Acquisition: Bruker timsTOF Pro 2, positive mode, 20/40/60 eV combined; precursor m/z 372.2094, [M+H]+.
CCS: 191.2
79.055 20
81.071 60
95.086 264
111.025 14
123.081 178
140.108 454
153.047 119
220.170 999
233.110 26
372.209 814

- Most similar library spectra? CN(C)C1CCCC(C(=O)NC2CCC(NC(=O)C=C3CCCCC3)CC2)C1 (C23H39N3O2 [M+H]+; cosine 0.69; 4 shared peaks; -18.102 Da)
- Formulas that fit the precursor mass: C23H30ClNO (+1.4 ppm), C15H28F3N3O4 (-2.9 ppm), C21H26FN3O2 (+3.3 ppm), C16H29N5O3S (+8.1 ppm); 49 CHNOPSFCl formulas within 10 ppm
- Which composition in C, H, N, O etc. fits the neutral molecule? C21H26FN3O2
- Name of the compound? N-[(1r,4r)-4-[(5-fluoro-1,3-benzoxazol-2-yl)amino]cyclohexyl]bicyclo[2.2.1]heptane-1-carboxamide
- Propose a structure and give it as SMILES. O=C(NC1CCC(Nc2nc3cc(F)ccc3o2)CC1)C12CCC(CC1)C2
